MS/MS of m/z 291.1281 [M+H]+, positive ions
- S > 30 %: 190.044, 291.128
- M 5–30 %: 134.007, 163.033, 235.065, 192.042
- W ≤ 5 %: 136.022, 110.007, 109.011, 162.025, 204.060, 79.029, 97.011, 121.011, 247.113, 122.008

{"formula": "C14H18N4OS", "fragments": "235.065 C10H11N4OS+; 190.044 C9H8N3S+; 163.033 C8H7N2S+", "neutral_losses": "C4H8 (butene) to 235.065", "groups": "amide, thiophene, pyrimidine", "smiles": "c1nc(-c2cccs2)cc(N(CC(N)=O)CC(C)C)n1", "instrument": "Bruker timsTOF Pro 2", "collision_energy": "stepped 20/40/60 eV", "ccs": "168.7"}
